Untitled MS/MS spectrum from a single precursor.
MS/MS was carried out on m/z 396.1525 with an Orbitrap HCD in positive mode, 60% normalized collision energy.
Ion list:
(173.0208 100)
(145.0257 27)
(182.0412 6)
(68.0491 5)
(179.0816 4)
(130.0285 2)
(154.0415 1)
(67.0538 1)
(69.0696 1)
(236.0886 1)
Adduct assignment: [M+H]+
Top-ranked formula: C19H20F3N3O3
What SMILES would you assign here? O=C(c1ccccc1C(F)(F)F)N1CCC(N2CC(=O)N(C3CC3)C2=O)CC1
